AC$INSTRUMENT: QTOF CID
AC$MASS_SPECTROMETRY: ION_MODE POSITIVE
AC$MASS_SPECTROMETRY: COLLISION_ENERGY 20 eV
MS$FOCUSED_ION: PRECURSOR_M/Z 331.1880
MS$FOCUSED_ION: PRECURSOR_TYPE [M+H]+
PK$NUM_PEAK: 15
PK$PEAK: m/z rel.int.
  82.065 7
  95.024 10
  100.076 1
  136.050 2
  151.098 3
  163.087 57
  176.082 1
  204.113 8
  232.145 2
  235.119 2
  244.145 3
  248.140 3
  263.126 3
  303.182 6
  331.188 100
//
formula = C16H22N6O2
smiles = O=C(c1ccn(C2CCCC2)n1)N1CCC(O)(Cn2ccnn2)C1
